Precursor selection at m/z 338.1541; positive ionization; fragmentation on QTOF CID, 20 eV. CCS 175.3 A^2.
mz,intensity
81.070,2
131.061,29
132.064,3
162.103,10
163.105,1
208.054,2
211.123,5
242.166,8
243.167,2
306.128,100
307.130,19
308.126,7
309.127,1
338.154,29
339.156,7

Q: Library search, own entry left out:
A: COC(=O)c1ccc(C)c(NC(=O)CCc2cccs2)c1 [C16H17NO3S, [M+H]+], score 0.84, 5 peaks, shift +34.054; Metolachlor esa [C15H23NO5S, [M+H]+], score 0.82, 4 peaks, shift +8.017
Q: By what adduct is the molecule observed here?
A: [M+H]+
Q: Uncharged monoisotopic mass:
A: 337.1460
Q: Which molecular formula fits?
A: C16H23N3O3S
Q: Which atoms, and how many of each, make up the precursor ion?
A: C16H24N3O3S+
Q: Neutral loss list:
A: CH4O (methanol) to 306.128
Q: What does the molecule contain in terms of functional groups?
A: methoxy; sulfonamide; benzene ring; imidazole
Q: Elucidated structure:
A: COC1(CS(=O)(=O)N(C)Cc2nc3ccccc3[nH]2)CCCC1
